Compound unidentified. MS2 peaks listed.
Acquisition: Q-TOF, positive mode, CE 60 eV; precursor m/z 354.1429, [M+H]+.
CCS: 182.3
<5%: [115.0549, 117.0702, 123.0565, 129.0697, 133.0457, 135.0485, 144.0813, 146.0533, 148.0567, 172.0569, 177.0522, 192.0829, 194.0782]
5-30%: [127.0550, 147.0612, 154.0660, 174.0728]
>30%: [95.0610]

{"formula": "C17H18F3N3O2", "smiles": "Cn1cc(CC(=O)N2CC(O)CC2c2ccccc2C(F)(F)F)cn1"}
